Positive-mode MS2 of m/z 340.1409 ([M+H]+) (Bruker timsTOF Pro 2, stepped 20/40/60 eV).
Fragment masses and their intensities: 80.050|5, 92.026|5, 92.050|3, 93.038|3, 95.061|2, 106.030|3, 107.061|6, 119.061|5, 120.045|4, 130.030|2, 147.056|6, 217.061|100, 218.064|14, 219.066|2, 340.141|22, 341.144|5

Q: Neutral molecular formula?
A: C17H17N5O3
Q: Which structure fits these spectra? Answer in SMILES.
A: Cc1nc(COc2cccc(C(=O)N3CCc4[nH]ncc4C3)c2)no1
Q: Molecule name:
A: 5-methyl-3-[(3-{1H,4H,5H,6H,7H-pyrazolo[4,3-c]pyridine-5-carbonyl}phenoxy)methyl]-1,2,4-oxadiazole
